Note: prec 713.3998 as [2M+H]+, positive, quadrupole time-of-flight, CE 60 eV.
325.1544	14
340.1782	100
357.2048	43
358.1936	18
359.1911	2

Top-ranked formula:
C18H24N6O2
Assigned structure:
CC1c2nnc(C3CCCC3)n2CCN1C(=O)c1cc(C(N)=O)cn1C
